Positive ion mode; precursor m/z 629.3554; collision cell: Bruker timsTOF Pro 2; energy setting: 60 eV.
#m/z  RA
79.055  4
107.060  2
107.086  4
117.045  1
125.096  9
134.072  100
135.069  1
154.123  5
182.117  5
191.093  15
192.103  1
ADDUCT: [2M+H]+
NEUTRAL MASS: 314.1743
FORMULA: C17H22N4O2
FRAGMENTS: 191.093 C9H11N4O+; 182.117 C10H16NO2+; 154.123 C9H16NO+; 134.072 C7H8N3+; 125.096 C8H13O+; 107.086 C8H11+; 79.055 C6H7+
SMILES: O=C(CCC1CCCC1)NCC(=O)Nc1ccc2c[nH]nc2c1
